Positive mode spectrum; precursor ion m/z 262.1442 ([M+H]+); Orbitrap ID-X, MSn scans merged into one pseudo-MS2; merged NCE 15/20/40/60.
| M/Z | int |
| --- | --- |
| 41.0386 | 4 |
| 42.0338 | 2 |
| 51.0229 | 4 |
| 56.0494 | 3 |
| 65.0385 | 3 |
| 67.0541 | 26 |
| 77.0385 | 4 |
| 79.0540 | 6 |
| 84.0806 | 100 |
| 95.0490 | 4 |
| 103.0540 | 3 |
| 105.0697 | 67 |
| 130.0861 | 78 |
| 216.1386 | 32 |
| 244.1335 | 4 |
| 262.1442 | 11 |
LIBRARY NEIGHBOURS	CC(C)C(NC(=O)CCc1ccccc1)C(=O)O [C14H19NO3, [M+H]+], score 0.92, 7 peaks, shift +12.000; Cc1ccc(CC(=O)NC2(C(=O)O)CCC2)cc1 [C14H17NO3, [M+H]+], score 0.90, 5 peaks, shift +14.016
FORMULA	C15H19NO3
NEUTRAL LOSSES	H2O (water) to 244.1335, CH2O2 (formic acid (or H2O + CO)) to 216.1386
SMILES	Cc1cccc(CC(=O)NC2(C(=O)O)CCCC2)c1
